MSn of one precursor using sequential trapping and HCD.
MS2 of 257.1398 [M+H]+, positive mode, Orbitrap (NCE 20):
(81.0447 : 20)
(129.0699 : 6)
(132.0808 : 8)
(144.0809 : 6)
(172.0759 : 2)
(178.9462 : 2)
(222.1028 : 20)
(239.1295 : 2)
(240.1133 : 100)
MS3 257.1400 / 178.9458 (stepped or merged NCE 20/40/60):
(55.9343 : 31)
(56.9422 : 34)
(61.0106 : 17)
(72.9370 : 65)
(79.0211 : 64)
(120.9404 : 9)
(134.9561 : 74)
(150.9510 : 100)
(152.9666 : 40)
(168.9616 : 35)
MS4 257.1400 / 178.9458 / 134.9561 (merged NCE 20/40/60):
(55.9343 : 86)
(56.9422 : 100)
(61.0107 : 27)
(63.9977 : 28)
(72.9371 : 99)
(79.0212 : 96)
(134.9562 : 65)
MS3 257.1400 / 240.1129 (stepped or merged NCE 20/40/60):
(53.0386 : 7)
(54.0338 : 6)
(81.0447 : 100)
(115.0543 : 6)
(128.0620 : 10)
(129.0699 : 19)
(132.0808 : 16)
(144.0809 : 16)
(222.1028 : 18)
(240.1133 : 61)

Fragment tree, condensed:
C14H17N4O+, minus H3N gives C14H14N3O+
Composition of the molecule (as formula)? C14H16N4O. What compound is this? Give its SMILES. c1ccnn1CC(=O)NC1Cc2ccccc2C1N. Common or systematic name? N-[(1R,2R)-1-amino-2,3-dihydro-1H-inden-2-yl]-2-(1H-pyrazol-1-yl)acetamide.
